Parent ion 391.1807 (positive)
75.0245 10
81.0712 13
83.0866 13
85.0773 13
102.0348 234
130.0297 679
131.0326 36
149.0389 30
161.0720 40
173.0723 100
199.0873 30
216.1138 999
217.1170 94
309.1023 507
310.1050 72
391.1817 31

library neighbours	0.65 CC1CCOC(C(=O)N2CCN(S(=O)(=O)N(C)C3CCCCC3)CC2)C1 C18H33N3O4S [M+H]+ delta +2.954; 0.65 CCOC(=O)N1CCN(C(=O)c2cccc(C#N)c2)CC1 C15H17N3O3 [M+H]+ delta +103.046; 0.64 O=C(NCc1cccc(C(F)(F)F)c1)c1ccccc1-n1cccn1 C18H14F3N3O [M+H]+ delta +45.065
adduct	[M+H]+
formula	C19H26N4O3S
smiles	CN(C1CCCCC1)S(=O)(=O)N1CCN(C(=O)c2cccc(C#N)c2)CC1
instrument	Bruker timsTOF Pro 2
collision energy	20/40/60 eV combined
ccs	214.1
